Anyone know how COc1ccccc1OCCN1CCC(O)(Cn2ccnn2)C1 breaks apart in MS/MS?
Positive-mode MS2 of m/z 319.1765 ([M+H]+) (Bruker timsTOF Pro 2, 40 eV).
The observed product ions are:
77.0390 : 170 [C6H5+], 80.0497 : 152 [C5H6N+], 82.0653 : 253 [C5H8N+], 95.0496 : 223 [C6H7O+], 96.0813 : 631 [C6H10N+], 98.0605 : 313 [C5H8NO+], 108.0811 : 646 [C7H10N+], 110.0968 : 999 [C7H12N+], 112.0760 : 448 [C6H10NO+], 126.0917 : 492 [C7H12NO+], 151.0757 : 172 [C9H11O2+], 234.1488 : 462 [C14H20NO2+]
